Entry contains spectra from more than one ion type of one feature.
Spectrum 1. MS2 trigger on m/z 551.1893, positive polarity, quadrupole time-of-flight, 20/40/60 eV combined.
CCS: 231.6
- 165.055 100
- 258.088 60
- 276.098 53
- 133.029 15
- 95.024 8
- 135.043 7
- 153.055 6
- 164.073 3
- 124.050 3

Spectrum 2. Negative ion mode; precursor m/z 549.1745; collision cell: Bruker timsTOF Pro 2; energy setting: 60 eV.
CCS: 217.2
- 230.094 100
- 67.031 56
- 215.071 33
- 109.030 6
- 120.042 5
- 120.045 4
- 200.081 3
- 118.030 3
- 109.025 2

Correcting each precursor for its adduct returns 275.0910 from 551.1893 as [2M+H]+; 275.0909 from 549.1745 as [2M-H]-.
formula: C13H13N3O4
fragments: from the [2M+H]+ precursor, 276.098 C13H14N3O4+, 258.088 C13H12N3O3+, 165.055 C9H9O3+, 133.029 C8H5O2+, 95.024 C4H3N2O+
smiles: COc1ccc(CNC(=O)c2cn[nH]c2)cc1C(=O)O
